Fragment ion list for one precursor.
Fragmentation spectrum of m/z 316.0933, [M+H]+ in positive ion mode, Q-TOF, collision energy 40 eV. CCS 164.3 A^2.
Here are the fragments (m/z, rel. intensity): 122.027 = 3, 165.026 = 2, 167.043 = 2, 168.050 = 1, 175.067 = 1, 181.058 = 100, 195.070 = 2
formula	C13H15F2N3O2S
smiles	N1(S(C)(=O)=O)CCN(c2c(F)cc(C#N)cc2F)CC1C
name	3,5-difluoro-4-[(3S)-4-methanesulfonyl-3-methylpiperazin-1-yl]benzonitrile
